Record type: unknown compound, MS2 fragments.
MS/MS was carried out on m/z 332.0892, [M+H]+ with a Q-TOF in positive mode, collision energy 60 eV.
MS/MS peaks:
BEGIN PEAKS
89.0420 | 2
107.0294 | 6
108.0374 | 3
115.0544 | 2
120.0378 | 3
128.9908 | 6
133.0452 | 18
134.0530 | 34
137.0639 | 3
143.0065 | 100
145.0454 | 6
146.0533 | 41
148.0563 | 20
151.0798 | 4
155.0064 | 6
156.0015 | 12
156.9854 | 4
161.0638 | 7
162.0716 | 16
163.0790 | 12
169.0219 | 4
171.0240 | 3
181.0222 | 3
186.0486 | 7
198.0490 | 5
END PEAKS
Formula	C15H19ClFNO2S
Smiles	CC(C)SCC(=O)NC1CCOC1c1ccc(Cl)c(F)c1
